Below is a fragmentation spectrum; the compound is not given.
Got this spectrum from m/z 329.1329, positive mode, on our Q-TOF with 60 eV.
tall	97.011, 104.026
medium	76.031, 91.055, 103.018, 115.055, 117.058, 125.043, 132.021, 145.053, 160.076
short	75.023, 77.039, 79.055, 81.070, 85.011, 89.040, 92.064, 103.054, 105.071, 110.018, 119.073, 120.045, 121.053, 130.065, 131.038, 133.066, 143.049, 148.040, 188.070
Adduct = [M+H]+
Formula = C18H20N2O2S
Smiles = c1sccc1CC(C)NC(=O)c1ccc(C(=O)NC2CC2)cc1
